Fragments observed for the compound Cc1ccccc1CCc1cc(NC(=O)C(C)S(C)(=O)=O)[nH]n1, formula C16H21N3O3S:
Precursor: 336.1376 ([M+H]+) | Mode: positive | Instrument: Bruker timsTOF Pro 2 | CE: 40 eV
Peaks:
202.134, 100; 201.127, 79; 105.070, 60
239.142, 39; 110.071, 33; 186.103, 25
96.056, 24; 97.063, 14; 119.086, 14
200.118, 12; 144.081, 12; 228.114, 12
242.129, 11; 238.134, 11; 257.152, 10
256.145, 10; 224.119, 8; 228.150, 8
172.087, 8; 109.064, 7
Collision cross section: 180.9
